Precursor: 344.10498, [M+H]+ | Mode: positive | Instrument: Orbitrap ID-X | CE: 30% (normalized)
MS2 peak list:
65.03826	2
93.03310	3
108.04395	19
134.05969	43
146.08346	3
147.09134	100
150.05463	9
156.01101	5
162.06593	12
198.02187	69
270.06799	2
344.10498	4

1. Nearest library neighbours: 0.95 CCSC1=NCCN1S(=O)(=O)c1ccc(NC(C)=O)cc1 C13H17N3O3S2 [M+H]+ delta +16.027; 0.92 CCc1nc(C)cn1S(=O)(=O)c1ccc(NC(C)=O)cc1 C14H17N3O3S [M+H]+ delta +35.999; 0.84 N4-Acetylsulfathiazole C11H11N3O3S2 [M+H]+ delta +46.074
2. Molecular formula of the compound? C17H17N3O3S
3. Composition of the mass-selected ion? C17H18N3O3S+
4. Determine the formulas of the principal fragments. 198.02187 C8H8NO3S+; 147.09134 C9H11N2+; 134.05969 C8H8NO+
5. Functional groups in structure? amide, benzene ring, imidazole
6. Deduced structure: c1(C)cc2c(cc1C)ncn2S(=O)(=O)c1ccc(NC(C)=O)cc1
